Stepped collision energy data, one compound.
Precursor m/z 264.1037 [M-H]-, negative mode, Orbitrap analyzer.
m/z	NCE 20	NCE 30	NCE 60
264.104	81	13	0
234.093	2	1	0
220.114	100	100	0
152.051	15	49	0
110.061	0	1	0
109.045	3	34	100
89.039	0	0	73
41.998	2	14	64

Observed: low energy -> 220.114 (C13H15FNO-) base peak; high energy -> 109.045 (C7H6F-) base peak.
1. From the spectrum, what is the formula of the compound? C14H16FNO3
2. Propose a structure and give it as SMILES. Cc1ccc(C(=O)N2CCC(C)(C(=O)O)C2)cc1F
